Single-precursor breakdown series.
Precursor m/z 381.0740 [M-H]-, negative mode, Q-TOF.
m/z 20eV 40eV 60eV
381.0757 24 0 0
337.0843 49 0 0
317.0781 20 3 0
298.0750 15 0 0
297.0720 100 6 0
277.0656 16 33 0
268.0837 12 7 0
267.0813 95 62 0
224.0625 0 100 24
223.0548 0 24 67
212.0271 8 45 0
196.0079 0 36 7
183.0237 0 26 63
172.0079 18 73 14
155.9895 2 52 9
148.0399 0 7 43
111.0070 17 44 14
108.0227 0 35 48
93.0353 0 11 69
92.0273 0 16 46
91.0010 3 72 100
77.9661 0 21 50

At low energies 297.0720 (C13H14FN2O3S-) dominates the spectrum; 91.0010 (C3HF2O-) does so at high energies.
Fragments	337.0843 C13H16F3N2O3S-, 317.0781 C13H15F2N2O3S-, 297.0720 C13H14FN2O3S-, 277.0656 C13H13N2O3S-, 267.0813 C12H15N2O3S-, 196.0079 C8H6NO3S-, 183.0237 C7H7N2O2S-, 172.0079 C6H6NO3S-
Formula	C14H17F3N2O5S
Smiles	CC1(C)CN(c2ccc(S(N)(=O)=O)cc2C(=O)O)CC(C(F)(F)F)O1
